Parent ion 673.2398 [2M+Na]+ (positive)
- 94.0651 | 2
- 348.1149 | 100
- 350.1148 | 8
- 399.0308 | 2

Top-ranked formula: C18H19N3OS. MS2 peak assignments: 348.1149 C18H19N3NaOS+. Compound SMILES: Cc1nc(Cc2ccccc2)sc1C(=O)NCc1ccn(C)c1. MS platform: Bruker timsTOF Pro 2. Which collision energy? 40 eV. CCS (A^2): 246.1.
